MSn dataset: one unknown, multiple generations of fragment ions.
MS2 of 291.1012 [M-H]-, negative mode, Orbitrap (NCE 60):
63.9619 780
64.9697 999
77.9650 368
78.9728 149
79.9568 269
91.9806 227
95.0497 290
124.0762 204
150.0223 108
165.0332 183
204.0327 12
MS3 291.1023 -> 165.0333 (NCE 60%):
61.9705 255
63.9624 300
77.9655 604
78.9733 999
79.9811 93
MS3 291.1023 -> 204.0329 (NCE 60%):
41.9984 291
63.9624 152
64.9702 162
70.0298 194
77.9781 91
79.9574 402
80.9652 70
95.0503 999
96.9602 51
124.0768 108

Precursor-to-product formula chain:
C11H19N2O5S- -(C7H10O2)-> C4H9N2O3S-
C11H19N2O5S- -(C4H9NO)-> C7H10NO4S-
What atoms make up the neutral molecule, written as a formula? C11H20N2O5S
Identify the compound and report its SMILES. O=C(O)CCC1CCN(S(=O)(=O)N2CCOCC2)C1
